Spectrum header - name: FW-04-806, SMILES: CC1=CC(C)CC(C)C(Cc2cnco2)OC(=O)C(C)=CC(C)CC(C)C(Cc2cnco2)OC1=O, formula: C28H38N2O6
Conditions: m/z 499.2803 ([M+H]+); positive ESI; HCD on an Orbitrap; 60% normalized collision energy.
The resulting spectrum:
BEGIN PEAKS
67.0540 ... 55.5;
81.0697 ... 35.4;
82.0285 ... 100.0 = C4H4NO+;
93.0697 ... 57.4;
94.0649 ... 30.1;
95.0490 ... 38.4;
95.0854 ... 66.3;
96.0442 ... 36.7;
105.0697 ... 33.4;
107.0854 ... 87.2;
109.1011 ... 28.9;
119.0855 ... 28.8;
121.1011 ... 97.9;
122.0600 ... 37.2;
135.1169 ... 35.9;
159.1171 ... 54.6
END PEAKS
